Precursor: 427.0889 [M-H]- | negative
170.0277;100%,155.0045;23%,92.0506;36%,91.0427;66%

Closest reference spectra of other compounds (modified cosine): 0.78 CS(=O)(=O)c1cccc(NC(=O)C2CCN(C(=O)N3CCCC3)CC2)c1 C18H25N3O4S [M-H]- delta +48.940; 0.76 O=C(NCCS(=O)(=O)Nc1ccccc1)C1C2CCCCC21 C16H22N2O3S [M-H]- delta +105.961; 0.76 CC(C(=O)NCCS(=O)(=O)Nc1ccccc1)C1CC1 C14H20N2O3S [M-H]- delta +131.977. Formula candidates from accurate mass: C22H21ClN2O3S (+0.1 ppm), C13H14F6N8S (-1.1 ppm), C22H19Cl2FN4 (-2.1 ppm); 143 CHNOPSFCl formulas within 5 ppm. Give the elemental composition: C22H21ClN2O3S. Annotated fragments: 170.0277 C7H8NO2S-, 92.0506 C6H6N-, 91.0427 C6H5N-. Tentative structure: CS(=O)(=O)N(Cc1ccc(C(=O)NCc2ccccc2Cl)cc1)c1ccccc1. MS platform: Orbitrap ID-X, MSn scans merged into one pseudo-MS2. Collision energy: merged NCE 20/30/40/60.
